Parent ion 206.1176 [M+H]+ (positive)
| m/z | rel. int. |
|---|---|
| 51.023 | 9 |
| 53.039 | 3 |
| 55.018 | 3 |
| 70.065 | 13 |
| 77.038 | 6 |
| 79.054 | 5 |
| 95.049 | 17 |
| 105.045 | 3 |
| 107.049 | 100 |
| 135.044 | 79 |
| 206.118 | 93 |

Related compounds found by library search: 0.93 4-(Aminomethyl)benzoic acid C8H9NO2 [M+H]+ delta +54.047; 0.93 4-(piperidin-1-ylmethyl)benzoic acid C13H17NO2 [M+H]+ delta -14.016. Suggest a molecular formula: C12H15NO2. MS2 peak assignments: 135.044 C8H7O2+, 107.049 C7H7O+, 95.049 C6H7O+. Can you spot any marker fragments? 77.038 = phenyl; 70.065 = pyrrolinium (proline/pyrrolidine immonium). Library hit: 4-(pyrrolidin-1-ylmethyl)benzoic Acid. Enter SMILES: O=C(O)c1ccc(CN2CCCC2)cc1. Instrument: Orbitrap ID-X, MSn scans merged into one pseudo-MS2. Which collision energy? stepped or merged NCE 20/30/40/45/60.
